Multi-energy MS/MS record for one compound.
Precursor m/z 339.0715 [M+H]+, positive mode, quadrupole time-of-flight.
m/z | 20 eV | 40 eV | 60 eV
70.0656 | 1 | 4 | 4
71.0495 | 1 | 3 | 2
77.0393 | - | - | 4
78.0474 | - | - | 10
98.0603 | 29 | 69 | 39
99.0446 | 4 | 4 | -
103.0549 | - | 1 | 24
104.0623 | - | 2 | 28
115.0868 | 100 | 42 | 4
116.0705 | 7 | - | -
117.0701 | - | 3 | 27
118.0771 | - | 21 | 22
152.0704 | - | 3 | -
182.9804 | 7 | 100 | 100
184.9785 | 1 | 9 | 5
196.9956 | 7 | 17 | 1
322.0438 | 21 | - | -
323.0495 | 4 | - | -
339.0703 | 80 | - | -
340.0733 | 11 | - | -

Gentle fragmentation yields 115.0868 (C5H11N2O+) as the main ion, while stronger fragmentation makes 182.9804 (C8H8Br+) the main ion.
FORMULA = C15H19BrN2O2
SMILES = Cc1cc(CCC(=O)NC2CCC(=O)NC2)ccc1Br
